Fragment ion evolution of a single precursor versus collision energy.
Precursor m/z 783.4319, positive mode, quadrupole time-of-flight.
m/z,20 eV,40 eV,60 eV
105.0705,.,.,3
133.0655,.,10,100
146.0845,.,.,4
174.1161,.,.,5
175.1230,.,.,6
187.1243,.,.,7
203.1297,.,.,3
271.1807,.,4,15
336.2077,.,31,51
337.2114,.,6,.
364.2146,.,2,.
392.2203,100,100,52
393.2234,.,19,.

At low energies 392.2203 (C21H26N7O+) dominates the spectrum; 133.0655 (C9H9O+) does so at high energies.
- What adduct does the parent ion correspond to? [2M+H]+
- Composition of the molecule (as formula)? C21H25N7O
- Propose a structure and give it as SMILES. Cc1ccc(C(=O)NCC23CCCC2CN(c2ccc4nnnn4n2)C3)c(C)c1
